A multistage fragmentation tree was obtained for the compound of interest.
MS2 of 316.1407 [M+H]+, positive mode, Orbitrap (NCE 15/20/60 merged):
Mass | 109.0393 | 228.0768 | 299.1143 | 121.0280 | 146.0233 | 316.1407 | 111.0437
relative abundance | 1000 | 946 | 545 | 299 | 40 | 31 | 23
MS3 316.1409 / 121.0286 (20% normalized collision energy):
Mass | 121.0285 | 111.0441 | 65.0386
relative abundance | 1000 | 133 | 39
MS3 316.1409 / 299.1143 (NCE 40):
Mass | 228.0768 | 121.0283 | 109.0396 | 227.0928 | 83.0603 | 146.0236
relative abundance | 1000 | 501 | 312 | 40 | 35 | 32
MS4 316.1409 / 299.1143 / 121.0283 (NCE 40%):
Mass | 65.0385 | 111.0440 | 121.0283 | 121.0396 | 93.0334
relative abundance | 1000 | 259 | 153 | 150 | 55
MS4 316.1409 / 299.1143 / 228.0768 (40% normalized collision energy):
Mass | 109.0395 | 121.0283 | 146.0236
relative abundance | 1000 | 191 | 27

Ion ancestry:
C15H18N5O3+, minus H3N gives C15H15N4O3+, minus C3H5NO gives C12H10N3O2+
Question: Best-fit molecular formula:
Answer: C15H17N5O3
Question: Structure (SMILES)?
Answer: Cn1nccc1C(=O)Nc1ccc(C(=O)NCCC(N)=O)cc1
